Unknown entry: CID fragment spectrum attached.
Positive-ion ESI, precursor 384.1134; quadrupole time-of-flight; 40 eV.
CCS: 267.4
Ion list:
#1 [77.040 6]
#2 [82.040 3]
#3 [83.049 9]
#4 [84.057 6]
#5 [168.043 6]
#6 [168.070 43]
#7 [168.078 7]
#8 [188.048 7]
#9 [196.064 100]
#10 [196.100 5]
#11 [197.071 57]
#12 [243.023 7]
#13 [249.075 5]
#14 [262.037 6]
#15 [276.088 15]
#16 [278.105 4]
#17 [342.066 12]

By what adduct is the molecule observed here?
[M+H]+
Neutral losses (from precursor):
C3H6 (propene) to 342.066
What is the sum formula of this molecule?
C18H17N5O3S
Structure, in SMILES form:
CC(C)n1ccc(NS(=O)(=O)c2cnc3onc(-c4ccccc4)c3c2)n1
Proposed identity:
3-phenyl-N-[1-(propan-2-yl)-1H-pyrazol-3-yl]-[1,2]oxazolo[5,4-b]pyridine-5-sulfonamide
